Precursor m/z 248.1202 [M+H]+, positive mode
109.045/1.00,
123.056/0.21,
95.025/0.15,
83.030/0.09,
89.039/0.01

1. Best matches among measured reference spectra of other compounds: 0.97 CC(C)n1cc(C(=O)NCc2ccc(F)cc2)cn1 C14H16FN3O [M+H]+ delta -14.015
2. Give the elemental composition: C13H14FN3O
3. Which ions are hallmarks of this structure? 109.045 = fluorobenzyl
4. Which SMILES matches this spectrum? CCn1cnc(C(=O)NCc2ccc(F)cc2)c1
5. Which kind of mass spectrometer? Bruker timsTOF Pro 2
6. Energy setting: 40 eV
7. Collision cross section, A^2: 163.6
